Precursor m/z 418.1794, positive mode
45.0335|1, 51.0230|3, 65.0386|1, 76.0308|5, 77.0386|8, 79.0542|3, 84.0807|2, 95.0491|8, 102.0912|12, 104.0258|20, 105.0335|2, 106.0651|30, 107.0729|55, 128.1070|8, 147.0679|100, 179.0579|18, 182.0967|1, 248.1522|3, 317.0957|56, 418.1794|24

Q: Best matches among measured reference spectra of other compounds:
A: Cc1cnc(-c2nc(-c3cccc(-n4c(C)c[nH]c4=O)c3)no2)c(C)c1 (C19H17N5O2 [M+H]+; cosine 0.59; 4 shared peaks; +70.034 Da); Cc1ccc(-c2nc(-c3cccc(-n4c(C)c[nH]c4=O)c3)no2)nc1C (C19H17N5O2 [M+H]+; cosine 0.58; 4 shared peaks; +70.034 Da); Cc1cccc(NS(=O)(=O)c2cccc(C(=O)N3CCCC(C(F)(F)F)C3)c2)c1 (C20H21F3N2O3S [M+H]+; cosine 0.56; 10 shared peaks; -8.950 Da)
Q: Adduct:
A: [M+H]+
Q: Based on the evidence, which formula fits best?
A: C21H27N3O4S
Q: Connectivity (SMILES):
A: CC1CN(CCNC(=O)c2cccc(S(=O)(=O)N(C)c3ccccc3)c2)CCO1
Q: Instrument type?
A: Orbitrap ID-X, MSn scans merged into one pseudo-MS2
Q: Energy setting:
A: NCE 20/30/40/60 merged
